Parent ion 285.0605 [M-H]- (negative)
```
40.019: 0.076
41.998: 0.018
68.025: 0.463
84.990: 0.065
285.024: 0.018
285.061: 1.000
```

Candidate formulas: C11H9F3N4O2 (+0.1 ppm), C9H6N10O2 (+0.9 ppm), C12H13F2N2O2P (-1.7 ppm), C9H14N6OS2 (+2.5 ppm), C7H19N4O2PS2 (-3.2 ppm); 24 CHNOPSFCl formulas within 5 ppm. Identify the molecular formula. C11H9F3N4O2. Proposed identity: N-{[4-(trifluoromethoxy)phenyl]methyl}-1H-1,2,3-triazole-4-carboxamide. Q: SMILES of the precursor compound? O=C(NCc1ccc(OC(F)(F)F)cc1)c1cn[nH]n1. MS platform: Orbitrap ID-X. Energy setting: merged NCE 20/30/45/60.
